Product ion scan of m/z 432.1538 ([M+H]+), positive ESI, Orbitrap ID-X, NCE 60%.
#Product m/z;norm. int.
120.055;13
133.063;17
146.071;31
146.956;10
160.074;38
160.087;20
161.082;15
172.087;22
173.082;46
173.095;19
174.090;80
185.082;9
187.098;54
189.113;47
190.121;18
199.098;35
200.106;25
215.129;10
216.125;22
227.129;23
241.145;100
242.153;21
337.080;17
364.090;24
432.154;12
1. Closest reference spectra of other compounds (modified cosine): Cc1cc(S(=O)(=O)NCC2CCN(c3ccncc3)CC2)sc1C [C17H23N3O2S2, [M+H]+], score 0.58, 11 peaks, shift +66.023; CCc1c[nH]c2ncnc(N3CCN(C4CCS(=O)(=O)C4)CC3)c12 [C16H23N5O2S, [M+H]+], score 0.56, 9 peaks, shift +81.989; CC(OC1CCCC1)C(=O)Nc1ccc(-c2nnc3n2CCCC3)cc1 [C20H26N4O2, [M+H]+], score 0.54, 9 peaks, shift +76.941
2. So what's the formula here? C20H25N5O2S2
3. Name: (Chimeric precursor selection)
4. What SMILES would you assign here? O=S(=O)(c1cccs1)N1CCCC2(C1)Nc1cccnc1N=C2NC1CCCC1
